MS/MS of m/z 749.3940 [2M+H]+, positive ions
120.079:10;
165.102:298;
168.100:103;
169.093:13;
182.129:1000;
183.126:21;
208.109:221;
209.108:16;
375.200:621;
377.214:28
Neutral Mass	374.1930
Formula	C17H25F3N4O2
Fragments	182.129 C9H16N3O+, 168.100 C7H13F3N+, 165.102 C9H13N2O+
Rdbe	6
Smiles	CCc1n[nH]c(=O)c(CNC(=O)NC2CCC(C(F)(F)F)CC2)c1CC
Instrument	Bruker timsTOF Pro 2
Collision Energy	stepped 20/40/60 eV
Ccs	267.1
